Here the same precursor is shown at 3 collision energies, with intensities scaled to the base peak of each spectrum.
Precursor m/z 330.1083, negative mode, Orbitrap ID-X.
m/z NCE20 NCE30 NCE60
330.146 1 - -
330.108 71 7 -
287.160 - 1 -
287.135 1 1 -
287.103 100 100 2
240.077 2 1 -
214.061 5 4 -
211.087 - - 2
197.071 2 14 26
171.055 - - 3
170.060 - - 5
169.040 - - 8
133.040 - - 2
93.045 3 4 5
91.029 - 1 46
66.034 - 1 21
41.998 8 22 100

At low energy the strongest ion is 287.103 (C15H15N2O4-), but at high energy 41.998 (CNO-) outgrows it.
Precursor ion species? [M-H]-
Chemical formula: C16H17N3O5
Molecule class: Pyrimidine 2-deoxyribonucleosides
In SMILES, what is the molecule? O=C(Nc1ccn(C2CC(O)C(CO)O2)c(=O)n1)c1ccccc1
Chemical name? N4-Benzoyl-2'-deoxycytidine
